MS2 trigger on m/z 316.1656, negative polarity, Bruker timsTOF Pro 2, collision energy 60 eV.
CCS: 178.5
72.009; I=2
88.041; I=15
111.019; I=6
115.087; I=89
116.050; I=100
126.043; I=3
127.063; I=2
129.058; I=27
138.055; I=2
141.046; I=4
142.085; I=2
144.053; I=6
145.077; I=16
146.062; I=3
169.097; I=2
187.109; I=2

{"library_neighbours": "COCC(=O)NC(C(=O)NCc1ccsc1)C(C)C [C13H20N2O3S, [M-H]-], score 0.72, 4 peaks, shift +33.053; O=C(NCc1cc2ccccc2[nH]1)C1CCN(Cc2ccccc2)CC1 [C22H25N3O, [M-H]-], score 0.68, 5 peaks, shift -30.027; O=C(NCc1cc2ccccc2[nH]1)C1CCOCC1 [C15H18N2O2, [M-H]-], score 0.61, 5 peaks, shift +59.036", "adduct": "[M-H]-", "formula": "C17H23N3O3", "groups": "amide, methoxy, benzene ring, indole", "smiles": "COCC(=O)NC(C(=O)NCc1cc2ccccc2[nH]1)C(C)C"}
